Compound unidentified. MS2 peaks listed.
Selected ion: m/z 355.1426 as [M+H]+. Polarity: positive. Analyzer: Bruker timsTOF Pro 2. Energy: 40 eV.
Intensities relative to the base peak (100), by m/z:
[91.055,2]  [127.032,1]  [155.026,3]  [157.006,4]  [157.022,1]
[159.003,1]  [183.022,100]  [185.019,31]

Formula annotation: C17H23ClN2O4. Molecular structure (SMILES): CNC(=O)CC1(O)CCCN(Cc2cc3c(cc2Cl)OCCO3)C1. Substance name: 2-{1-[(7-chloro-2,3-dihydro-1,4-benzodioxin-6-yl)methyl]-3-hydroxypiperidin-3-yl}-N-methylacetamide.
